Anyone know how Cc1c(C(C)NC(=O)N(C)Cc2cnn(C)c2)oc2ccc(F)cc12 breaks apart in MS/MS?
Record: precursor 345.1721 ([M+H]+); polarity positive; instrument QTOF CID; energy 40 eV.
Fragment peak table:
83.061 / 0.04 C4H7N2+
95.061 / 0.41
109.045 / 0.07 C7H6F+
126.103 / 0.06 C6H12N3+
129.070 / 0.02
149.040 / 0.15 C9H6FO+
149.077 / 0.09 C10H10F+
162.048 / 0.05
177.072 / 1.00 C11H10FO+
CCS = 174.1
